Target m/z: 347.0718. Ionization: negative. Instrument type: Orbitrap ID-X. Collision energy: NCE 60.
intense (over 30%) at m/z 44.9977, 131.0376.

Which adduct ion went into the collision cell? [M+Cl]-
Best-fit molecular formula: C16H13FN4O2
Formula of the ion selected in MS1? C16H13ClFN4O2-
Inferred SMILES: CC(C(=O)Nc1ccc(F)cc1)n1nnc2ccccc2c1=O
